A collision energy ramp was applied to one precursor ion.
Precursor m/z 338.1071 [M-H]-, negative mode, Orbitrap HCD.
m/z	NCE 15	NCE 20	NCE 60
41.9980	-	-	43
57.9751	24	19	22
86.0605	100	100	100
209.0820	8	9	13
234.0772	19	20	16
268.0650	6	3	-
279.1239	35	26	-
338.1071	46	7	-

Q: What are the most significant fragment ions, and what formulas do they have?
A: 86.0605 C4H8NO-, 57.9751 CNS-, 41.9980 CNO-
Q: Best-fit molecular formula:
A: C17H17N5OS
Q: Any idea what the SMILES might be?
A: CCCC(=O)NC(=S)Nc1ccc2nn(-c3ccccc3)nc2c1
